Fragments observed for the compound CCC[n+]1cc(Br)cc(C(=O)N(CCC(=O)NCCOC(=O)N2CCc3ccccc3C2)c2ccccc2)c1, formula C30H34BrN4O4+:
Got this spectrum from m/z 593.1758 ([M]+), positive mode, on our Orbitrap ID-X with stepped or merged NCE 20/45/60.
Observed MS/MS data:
major (> 30 %) | 98.0600, 160.0759, 183.9396, 228.0023
moderate (5–30 %) | 55.0179, 106.0652, 117.0699, 142.0653, 173.9551, 185.9552, 276.9977, 288.9979, 319.0447, 593.1759
minor (≤ 5 %) | 115.0543, 155.9445, 157.9602, 198.9994, 204.1023, 416.0972
